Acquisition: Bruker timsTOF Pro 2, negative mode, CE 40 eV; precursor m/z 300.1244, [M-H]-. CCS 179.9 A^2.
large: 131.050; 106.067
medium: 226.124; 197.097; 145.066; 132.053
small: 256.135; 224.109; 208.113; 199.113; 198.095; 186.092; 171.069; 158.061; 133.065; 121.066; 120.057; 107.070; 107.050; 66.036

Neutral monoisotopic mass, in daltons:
301.1314
Annotate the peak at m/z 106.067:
C7H8N-
To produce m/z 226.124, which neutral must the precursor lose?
C2H2O3
Composition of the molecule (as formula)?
C17H19NO4
What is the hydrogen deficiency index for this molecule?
9
functional_groups:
carboxylic acid, tertiary amine, benzene ring, pyrrolidine, furan
Molecular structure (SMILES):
Cc1ccc2oc(CN3CC4COCC4(C(=O)O)C3)cc2c1
